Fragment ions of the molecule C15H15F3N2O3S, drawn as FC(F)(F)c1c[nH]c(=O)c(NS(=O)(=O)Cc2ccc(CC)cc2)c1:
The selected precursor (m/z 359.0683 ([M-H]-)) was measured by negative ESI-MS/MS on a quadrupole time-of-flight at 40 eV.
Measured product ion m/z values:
| m/z | rel. int. | ion |
|---|---|---|
| 63.9626 | 3 | O2S- |
| 148.0257 | 23 |  |
| 149.0093 | 3 |  |
| 157.0225 | 14 |  |
| 176.0203 | 100 |  |
| 177.0280 | 39 | C6H4F3N2O- |
